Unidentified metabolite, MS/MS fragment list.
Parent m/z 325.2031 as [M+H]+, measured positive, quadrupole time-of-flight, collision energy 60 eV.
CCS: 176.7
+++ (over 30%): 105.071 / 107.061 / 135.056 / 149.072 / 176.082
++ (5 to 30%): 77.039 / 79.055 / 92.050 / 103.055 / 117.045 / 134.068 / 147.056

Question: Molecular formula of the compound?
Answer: C19H24N4O
Question: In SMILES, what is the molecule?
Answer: CCN(CCc1ccccc1)Cc1nc(N)c2c(C)c(C)oc2n1
